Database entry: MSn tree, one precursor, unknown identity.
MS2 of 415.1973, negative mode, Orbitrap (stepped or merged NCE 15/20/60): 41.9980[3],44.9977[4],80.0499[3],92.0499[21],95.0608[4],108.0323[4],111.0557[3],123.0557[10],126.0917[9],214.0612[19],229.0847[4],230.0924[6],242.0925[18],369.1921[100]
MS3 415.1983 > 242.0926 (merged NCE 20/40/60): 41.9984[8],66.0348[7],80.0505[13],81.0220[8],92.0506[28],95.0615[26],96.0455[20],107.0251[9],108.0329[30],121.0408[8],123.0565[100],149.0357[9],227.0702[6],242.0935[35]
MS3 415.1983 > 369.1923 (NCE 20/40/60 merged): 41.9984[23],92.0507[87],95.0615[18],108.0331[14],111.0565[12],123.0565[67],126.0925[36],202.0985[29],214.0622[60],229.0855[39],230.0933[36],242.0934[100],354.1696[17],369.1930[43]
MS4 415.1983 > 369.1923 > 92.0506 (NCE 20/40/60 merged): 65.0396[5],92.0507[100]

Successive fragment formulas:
C21H27N4O5- -(C8H15NO3)-> C13H12N3O2-
C21H27N4O5- -(CH2O2)-> C20H25N4O3- -(C14H19N3O3)-> C6H6N-
Adduct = [M+HCOO]-
Formula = C20H26N4O3
Smiles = c1ccc(-n2c(=O)c(NC(=O)CNC(=O)C3CCCCC3)c(C)n2C)cc1
